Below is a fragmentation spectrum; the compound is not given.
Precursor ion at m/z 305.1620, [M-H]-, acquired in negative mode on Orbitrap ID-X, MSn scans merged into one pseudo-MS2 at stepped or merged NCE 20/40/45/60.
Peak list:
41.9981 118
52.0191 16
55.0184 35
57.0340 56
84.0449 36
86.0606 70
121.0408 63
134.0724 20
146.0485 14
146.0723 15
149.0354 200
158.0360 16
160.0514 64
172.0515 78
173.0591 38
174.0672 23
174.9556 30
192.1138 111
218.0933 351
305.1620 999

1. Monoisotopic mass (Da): 306.1692
2. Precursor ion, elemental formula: C15H21N4O3-
3. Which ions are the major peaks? 218.0933 C11H12N3O2-, 192.1138 C10H14N3O-, 172.0515 C9H6N3O-, 86.0606 C4H8NO-, 41.9981 CNO-
4. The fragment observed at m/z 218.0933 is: C11H12N3O2-
5. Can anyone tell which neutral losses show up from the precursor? C4H9NO (morpholine) to 218.0933
6. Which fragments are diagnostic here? 41.9981 = cyanate
7. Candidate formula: C15H22N4O3
8. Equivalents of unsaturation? 7
9. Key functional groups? alcohol, urea, pyridine, morpholine
10. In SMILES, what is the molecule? Cc1nc(N2CCOCC2)ccc1NC(=O)N1CC(CO)C1
